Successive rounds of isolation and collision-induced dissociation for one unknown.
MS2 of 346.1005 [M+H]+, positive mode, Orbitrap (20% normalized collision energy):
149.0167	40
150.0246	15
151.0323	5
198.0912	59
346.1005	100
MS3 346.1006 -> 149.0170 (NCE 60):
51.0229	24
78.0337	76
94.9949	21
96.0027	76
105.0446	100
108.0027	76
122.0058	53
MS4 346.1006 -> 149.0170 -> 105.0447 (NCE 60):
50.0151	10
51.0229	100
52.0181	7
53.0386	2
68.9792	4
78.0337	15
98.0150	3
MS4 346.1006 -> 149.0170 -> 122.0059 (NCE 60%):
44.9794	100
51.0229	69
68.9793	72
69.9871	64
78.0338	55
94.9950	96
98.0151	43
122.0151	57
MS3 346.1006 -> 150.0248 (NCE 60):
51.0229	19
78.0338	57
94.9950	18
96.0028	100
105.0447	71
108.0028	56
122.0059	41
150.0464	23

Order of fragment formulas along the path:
C20H16N3OS+ -(C13H11NO)-> C7H5N2S+ -(CS)-> C6H5N2+
C20H16N3OS+ -(C13H11NO)-> C7H5N2S+ -(CHN)-> C6H4NS+
C20H16N3OS+ -(C13H10NO)-> C7H6N2S+
1. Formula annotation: C20H15N3OS
2. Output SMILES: n1c(NN=Cc2cccc(Oc3ccccc3)c2)sc2ccccc12
